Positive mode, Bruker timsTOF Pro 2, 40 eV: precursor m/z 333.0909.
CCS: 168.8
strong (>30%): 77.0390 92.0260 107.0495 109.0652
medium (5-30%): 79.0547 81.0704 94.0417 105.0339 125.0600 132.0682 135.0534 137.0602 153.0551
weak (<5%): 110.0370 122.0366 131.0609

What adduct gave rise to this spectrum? [M+H]+. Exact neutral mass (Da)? 332.0831. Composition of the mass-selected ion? C16H17N2O4S+. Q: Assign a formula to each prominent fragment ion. 125.0600 C7H9O2+, 109.0652 C7H9O+, 107.0495 C7H7O+, 94.0417 C6H6O+, 92.0260 C6H4O+, 81.0704 C6H9+, 79.0547 C6H7+, 77.0390 C6H5+. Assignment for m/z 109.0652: C7H9O+. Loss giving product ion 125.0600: C9H8N2O2S. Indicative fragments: 77.0390 = phenyl. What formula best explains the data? C16H16N2O4S. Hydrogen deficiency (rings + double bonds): 10. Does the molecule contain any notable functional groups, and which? methoxy; benzene ring; imidazole. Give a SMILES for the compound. COc1ccc(OC)c(S(=O)(=O)n2c(C)nc3ccccc32)c1.
